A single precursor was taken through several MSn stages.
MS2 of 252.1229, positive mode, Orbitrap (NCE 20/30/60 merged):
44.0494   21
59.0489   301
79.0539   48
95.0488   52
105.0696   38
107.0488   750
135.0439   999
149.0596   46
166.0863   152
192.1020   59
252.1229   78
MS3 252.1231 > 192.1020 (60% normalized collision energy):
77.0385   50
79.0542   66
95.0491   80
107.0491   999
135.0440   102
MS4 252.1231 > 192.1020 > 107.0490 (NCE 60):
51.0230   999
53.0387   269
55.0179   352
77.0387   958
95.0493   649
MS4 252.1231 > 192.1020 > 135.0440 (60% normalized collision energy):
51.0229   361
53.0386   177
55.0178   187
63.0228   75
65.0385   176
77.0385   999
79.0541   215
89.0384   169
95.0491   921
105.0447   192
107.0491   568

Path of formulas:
C13H18NO4+ -(C2H4O2)-> C11H14NO2+ -(C4H7NO)-> C7H7O+
C13H18NO4+ -(C2H4O2)-> C11H14NO2+ -(C3H7N)-> C8H7O2+
Adduct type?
[M+H]+
Neutral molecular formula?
C13H17NO4
SMILES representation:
COC(C)C(=O)N(C)Cc1ccc(C(=O)O)cc1
